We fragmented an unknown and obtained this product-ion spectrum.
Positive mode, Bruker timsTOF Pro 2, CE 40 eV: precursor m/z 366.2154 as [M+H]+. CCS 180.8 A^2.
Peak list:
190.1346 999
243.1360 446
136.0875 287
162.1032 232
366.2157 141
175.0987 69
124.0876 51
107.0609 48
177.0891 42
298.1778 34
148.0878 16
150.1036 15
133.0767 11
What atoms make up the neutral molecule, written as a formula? C18H23N9. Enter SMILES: Cc1cc(N2CCCC(Nc3cc(-n4cccn4)nc(N)n3)C2)nc(C)n1. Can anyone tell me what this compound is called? N4-[1-(2,6-dimethylpyrimidin-4-yl)piperidin-3-yl]-6-(1H-pyrazol-1-yl)pyrimidine-2,4-diamine.
